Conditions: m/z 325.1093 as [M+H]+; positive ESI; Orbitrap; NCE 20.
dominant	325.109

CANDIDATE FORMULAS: C13H18F2O7 (-0.1 ppm), C17H13FN4O2 (-0.7 ppm), C9H15ClF2N8O (-1.6 ppm), C10H18F5N2O2P (-1.8 ppm); 36 CHNOPSFCl formulas within 5 ppm
FORMULA: C17H13FN4O2
